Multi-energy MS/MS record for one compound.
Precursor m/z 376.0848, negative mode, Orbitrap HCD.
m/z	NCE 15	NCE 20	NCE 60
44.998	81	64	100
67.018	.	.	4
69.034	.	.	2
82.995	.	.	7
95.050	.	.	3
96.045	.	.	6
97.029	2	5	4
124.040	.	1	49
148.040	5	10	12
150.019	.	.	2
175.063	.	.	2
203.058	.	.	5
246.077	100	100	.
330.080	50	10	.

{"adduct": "[M+HCOO]-", "fragments": "330.080 C17H16NO4S-; 246.077 C13H12NO4-; 124.040 C6H6NO2-", "formula": "C17H17NO4S", "smiles": "Cc1cc(C(=O)NCC(O)(c2ccoc2)c2cccs2)c(C)o1"}
